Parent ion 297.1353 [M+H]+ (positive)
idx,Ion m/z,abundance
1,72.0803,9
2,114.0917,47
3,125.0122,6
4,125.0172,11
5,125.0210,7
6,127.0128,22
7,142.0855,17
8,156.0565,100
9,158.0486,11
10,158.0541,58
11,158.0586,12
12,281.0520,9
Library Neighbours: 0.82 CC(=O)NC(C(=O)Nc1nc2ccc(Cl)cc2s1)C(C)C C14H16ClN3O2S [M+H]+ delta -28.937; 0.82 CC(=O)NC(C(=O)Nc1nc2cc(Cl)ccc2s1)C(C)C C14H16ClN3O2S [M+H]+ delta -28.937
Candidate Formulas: C9H16N10S (0.0 ppm), C10H22Cl2N6 (-0.9 ppm), C15H21ClN2O2 (-3.8 ppm), C12H24O6S (-4.5 ppm); 29 CHNOPSFCl formulas within 10 ppm
Formula: C15H21ClN2O2
Fragments: 156.0565 C8H11ClN+, 142.0855 C7H12NO2+, 114.0917 C6H12NO+
Smiles: CC(=O)NC(C(=O)N(C)Cc1cccc(Cl)c1)C(C)C
Instrument: Bruker timsTOF Pro 2
Collision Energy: 20 eV
